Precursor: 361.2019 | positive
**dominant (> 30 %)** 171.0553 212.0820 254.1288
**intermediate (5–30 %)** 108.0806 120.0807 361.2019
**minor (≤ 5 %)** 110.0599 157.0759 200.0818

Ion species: [M+H]+
Neutral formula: C22H24N4O
What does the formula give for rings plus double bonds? 13
Assigned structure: CN(c1ccccc1)C1CCN(C(=O)c2ccnn2-c2ccccc2)CC1
Instrument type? Orbitrap ID-X
Which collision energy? 20% (normalized)
